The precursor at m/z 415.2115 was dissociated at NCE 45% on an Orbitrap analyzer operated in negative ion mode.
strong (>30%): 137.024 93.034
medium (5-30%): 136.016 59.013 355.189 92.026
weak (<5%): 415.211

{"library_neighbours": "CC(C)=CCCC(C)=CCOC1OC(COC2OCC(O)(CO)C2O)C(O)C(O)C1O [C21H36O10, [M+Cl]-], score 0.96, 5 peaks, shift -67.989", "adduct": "[M-H]-", "formula": "C24H32O6", "fragments": "137.024 C7H5O3-; 136.016 C7H4O3-; 93.034 C6H5O-", "diagnostic_ions": "59.013 = acetate or sugar cross-ring ion", "np_class": "Terpenoids; Sesquiterpenoids; Daucane sesquiterpenoids", "name": "8-Daucene-2,4,6-triol, O-(4-Hydroxybenzoyl), 2-Ac", "smiles": "c1(C(=O)OC2CC(C)=CCC3(C)C(OC(C)=O)CC(O)(C(C)C)C23)ccc(O)cc1", "reported_from": "Ferula communis"}
